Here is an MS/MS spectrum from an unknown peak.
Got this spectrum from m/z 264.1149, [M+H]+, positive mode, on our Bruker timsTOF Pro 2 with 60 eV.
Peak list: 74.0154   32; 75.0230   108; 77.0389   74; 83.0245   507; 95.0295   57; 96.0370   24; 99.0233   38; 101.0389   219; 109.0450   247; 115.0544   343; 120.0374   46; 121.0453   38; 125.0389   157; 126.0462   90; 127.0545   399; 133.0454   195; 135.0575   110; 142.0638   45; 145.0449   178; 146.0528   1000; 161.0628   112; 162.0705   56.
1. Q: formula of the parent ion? C13H15FN3O2+
2. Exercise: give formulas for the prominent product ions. 146.0528 C10H7F+, 127.0545 C10H7+, 115.0544 C9H7+, 109.0450 C7H6F+, 83.0245 C3H3N2O+
3. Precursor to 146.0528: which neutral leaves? C3H8N3O2
4. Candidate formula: C13H14FN3O2
5. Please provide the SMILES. c1(C)nnc(N2CC(O)CC2c2ccc(F)cc2)o1
